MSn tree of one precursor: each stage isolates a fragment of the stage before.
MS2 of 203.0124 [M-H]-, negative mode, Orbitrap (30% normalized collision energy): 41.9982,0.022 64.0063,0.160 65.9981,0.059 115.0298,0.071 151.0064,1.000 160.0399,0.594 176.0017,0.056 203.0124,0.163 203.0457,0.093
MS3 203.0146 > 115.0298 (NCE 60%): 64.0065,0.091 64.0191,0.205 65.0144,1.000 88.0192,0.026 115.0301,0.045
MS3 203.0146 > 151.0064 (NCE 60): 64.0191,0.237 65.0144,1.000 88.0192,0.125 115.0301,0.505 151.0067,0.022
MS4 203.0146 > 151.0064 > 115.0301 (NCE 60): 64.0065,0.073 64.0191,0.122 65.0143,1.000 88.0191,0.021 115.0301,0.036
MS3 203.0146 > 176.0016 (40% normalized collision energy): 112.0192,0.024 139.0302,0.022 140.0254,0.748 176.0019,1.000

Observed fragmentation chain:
C9H4ClN4- -(C2HClN2)-> C7H3N2-
C9H4ClN4- -(C2N2)-> C7H4ClN2- -(ClH)-> C7H3N2-
C9H4ClN4- -(CHN)-> C8H3ClN3-
Question: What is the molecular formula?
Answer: C9H5ClN4
Question: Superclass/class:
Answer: Benzenoids > Benzene and substituted derivatives > Phenylhydrazines
Question: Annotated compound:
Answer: cccp
Question: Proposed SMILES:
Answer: N#CC(C#N)=NNc1cccc(Cl)c1
